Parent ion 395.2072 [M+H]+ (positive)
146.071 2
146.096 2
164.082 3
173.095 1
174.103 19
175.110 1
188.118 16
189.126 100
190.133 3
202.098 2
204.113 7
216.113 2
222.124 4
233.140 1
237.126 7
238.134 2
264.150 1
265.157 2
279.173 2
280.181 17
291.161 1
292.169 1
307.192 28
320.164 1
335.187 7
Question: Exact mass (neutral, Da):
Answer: 394.2005
Question: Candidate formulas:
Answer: C22H26N4O3 (-1.4 ppm), C21H30O7 (+2.0 ppm), C16H31ClF4N2O2 (-2.8 ppm), C19H35FO3S2 (-3.1 ppm), C15H31FN6OS2 (+3.7 ppm); 36 CHNOPSFCl formulas within 5 ppm
Question: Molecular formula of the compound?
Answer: C22H26N4O3
Question: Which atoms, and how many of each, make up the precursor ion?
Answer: C22H27N4O3+
Question: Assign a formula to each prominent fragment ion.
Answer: 335.187 C20H23N4O+; 307.192 C19H23N4+; 189.126 C11H15N3+; 188.118 C11H14N3+; 174.103 C10H12N3+
Question: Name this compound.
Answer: EiM08-20278
Question: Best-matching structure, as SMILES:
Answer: C(=O)(OC)C(Cc1ccccc1)NC(=O)c1cc(C(C)C)nc2c1c(C)nn2C
Question: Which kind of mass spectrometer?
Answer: Orbitrap ID-X
Question: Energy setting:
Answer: NCE 60%
